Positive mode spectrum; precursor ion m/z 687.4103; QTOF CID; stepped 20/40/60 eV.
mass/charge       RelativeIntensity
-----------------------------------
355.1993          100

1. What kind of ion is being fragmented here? [2M+Na]+
2. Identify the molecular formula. C19H28N2O3
3. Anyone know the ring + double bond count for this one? 7
